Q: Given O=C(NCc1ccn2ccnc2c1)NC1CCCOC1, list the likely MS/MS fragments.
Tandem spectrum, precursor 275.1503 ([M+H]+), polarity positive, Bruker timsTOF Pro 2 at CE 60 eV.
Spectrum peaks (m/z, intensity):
91.042   2; 118.053   4; 119.061   7; 131.061   20; 132.069   100; 146.072   3; 174.067   23
CCS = 166.9
